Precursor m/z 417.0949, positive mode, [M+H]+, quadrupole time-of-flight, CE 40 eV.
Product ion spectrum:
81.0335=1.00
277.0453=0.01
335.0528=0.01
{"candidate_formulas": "C15H21ClF3N2O4P (-0.8 ppm), C20H20N2O4S2 (+2.8 ppm), C10H19ClF2N10S2 (-3.8 ppm), C12H23Cl2N6O4P (-4.6 ppm), C20H12F4N4O2 (-4.8 ppm); 272 CHNOPSFCl formulas within 10 ppm", "formula": "C20H20N2O4S2", "smiles": "CC1CCc2c(sc3nc(SC4CCOC4=O)n(Cc4ccco4)c(=O)c23)C1"}
